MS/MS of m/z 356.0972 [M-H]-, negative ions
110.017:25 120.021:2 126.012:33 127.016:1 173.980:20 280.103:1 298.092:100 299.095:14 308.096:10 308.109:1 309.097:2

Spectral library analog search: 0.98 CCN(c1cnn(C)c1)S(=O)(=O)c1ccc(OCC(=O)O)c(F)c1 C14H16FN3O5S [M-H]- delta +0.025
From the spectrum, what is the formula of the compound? C16H20FNO5S
Major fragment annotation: 308.096 C15H18NO4S-, 298.092 C14H17FNO3S-, 110.017 C6H3FO-
Substructures: carboxylic acid; sulfonamide; benzene ring; piperidine; aryl fluoride
Translate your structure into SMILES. O=C(O)COc1ccc(S(=O)(=O)N2CCCC(C3CC3)C2)cc1F
MS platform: Bruker timsTOF Pro 2
CE: 20/40/60 eV combined
Collision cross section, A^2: 175.7
